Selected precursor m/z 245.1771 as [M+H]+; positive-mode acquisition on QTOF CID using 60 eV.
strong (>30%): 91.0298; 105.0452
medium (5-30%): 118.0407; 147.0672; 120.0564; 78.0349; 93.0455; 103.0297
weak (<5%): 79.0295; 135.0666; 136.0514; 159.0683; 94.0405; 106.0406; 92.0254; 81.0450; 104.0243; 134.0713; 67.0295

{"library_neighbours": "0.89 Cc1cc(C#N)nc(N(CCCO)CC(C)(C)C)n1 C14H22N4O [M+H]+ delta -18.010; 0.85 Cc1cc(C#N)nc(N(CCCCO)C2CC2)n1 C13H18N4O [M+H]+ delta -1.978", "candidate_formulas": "C11H21FN4O (-0.5 ppm), C13H25ClN2 (-3.3 ppm), C14H20N4 (+4.2 ppm), C11H24N4S (-9.6 ppm), C13H24O4 (+9.7 ppm)", "formula": "C14H20N4", "fragments": "118.0407 C6H4N3+; 105.0452 C6H5N2+; 91.0298 C5H3N2+", "rdbe": "7", "smiles": "Cc1cc(C#N)nc(N2CC(C)(C)C2C(C)C)n1"}
